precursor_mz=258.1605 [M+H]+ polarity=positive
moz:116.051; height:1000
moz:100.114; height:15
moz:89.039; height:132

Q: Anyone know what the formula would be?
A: C15H19N3O
Q: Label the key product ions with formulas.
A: 116.051 C8H6N+; 89.039 C7H5+
Q: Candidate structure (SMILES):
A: C=CCC(CC)NC(=O)NCc1cccc(C#N)c1
Q: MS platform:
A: Bruker timsTOF Pro 2
Q: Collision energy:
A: 40 eV
Q: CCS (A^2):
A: 163.7
